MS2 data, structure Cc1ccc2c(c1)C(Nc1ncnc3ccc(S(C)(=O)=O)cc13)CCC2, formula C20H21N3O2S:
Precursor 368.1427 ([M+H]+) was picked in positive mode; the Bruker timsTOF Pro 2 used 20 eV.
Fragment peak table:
peak_mz	abundance	Ion
224.050	999
145.102	270	C11H13+
226.046	60
368.143	49	C20H22N3O2S+
Ion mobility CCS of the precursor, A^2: 193.8
